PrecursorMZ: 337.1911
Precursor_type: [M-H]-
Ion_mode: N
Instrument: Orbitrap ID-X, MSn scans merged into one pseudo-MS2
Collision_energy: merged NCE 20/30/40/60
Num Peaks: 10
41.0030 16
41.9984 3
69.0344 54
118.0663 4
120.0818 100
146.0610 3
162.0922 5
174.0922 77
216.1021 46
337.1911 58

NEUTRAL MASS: 338.1994
CANDIDATE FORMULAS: C13H30N4O4S (-1.2 ppm), C14H23FN8O (+1.5 ppm), C21H26N2O2 (-3.1 ppm), C14H31N2O5P (+3.9 ppm), C19H25F3N2 (+4.1 ppm); 14 CHNOPSFCl formulas within 5 ppm
FORMULA: C21H26N2O2
RDBE: 10
SMILES: Cc1ccc(NC(=O)CCCC(=O)Nc2ccc(C)c(C)c2)cc1C
